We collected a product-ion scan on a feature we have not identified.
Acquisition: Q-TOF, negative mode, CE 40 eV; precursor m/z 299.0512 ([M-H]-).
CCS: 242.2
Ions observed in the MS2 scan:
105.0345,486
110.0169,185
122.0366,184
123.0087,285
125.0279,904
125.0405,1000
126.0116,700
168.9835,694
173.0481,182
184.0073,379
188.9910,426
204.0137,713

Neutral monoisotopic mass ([M-H]-): 299.0512 + 1.0073 = 300.0585 Da
Q: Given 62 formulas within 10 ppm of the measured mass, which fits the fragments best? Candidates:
C12H13FN2O4S +1.6 ppm, 100%
C15H12N2O3S +5.4 ppm, 100%
C12H16N2O3S2 -5.9 ppm, 100%
The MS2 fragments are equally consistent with C12H13FN2O4S and with C15H12N2O3S; C12H13FN2O4S is the formula (+1.6 ppm, RDBE 7).
Explaining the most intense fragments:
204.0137 C7H7FNO3S-, loss of C5H5NO
184.0073 C7H6NO3S-, loss of C5H6FNO
168.9835 C6H3NO3S-, loss of C6H9FNO
125.0405 C7H6FO-, loss of C5H6N2O3S
105.0345 C7H5O-, loss of C5H7FN2O3S
These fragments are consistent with N-(3,4-dimethyl-1,2-oxazol-5-yl)-2-fluoro-4-methoxybenzene-1-sulfonamide, C12H13FN2O4S (n1oc(NS(=O)(=O)c2ccc(OC)cc2F)c(C)c1C).
Similar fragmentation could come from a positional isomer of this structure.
